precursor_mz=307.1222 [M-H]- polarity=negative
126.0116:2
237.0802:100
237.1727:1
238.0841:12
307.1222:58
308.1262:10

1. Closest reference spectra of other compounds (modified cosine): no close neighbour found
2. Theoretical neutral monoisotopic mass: 308.1292
3. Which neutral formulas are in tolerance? C11H18F2N4O4 (-0.4 ppm), C16H21ClN2O2 (+1.0 ppm), C15H26Cl2O2 (-4.9 ppm), C12H25N2O3PS (-9.3 ppm); 37 CHNOPSFCl formulas within 10 ppm
4. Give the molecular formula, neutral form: C16H21ClN2O2
5. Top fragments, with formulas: 237.0802 C12H14ClN2O-
6. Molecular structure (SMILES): CCCC(=O)N1CCCC(C(=O)Nc2cccc(Cl)c2)C1
7. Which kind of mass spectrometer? Bruker timsTOF Pro 2
8. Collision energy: 20 eV
9. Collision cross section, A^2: 177.4
